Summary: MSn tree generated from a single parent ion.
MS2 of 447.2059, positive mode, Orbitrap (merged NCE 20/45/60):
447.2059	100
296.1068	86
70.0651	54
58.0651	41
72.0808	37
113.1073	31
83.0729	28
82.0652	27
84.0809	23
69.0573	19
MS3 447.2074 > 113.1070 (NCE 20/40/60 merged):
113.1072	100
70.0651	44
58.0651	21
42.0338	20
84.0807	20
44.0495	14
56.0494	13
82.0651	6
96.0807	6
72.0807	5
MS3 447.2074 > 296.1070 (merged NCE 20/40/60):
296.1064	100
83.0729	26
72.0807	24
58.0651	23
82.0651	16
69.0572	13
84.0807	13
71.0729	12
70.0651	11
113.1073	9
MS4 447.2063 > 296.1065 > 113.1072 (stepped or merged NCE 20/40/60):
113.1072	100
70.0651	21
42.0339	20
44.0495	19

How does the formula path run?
C22H31N4O4S+ -(C16H18N2O4S)-> C6H13N2+
C22H31N4O4S+ -(C9H13NO)-> C13H18N3O3S+ -(C7H5NO3S)-> C6H13N2+
ADDUCT: [M+H]+
FORMULA: C22H30N4O4S
SMILES: Cc1ccccc1OCCNC(=O)Nc1cccc(S(=O)(=O)N2CCCN(C)CC2)c1
